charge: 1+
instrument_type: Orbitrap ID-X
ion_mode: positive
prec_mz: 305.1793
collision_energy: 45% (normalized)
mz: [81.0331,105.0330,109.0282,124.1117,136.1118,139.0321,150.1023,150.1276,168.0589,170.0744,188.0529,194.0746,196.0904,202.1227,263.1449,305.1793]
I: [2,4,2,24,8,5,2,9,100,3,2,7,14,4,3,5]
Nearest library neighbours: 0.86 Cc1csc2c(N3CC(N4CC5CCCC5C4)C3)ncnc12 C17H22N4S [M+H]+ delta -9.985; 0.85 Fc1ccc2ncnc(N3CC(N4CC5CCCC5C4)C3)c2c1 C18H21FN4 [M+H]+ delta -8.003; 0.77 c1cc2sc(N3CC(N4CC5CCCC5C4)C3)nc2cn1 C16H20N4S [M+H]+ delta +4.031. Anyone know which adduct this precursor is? [M+H]+. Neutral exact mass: 304.1722. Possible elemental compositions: C16H24N4S (-0.5 ppm), C10H23F3N4O3 (-0.7 ppm), C13H25FN4OS (-4.2 ppm); 9 CHNOPSFCl formulas within 5 ppm. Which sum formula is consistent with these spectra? C16H24N4S. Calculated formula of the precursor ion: C16H25N4S+. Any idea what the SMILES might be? C1C(N2CC3CCCC3C2)CN1c1cc(C)nc(SC)n1.
